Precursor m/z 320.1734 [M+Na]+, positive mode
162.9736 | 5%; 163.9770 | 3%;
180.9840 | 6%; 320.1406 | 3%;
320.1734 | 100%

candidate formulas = C18H23N3O (+0.2 ppm), C10H25ClFN7 (-0.7 ppm), C10H27N5O3S (+2.4 ppm), C13H23F4N3 (+4.6 ppm); 6 CHNOPSFCl formulas within 5 ppm
formula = C18H23N3O
precursor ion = C18H23N3NaO+
instrument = Orbitrap ID-X
collision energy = NCE 20%
